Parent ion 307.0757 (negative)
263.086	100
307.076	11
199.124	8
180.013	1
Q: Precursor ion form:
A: [M-H]-
Q: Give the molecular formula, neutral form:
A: C14H16N2O4S
Q: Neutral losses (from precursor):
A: CO2 (carbon dioxide) to 263.086
Q: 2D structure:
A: Cc1cc(S(=O)(=O)N2CCCC(C(=O)O)C2)ccc1C#N
Q: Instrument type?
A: Bruker timsTOF Pro 2
Q: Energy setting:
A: 20 eV
Q: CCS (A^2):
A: 165.0
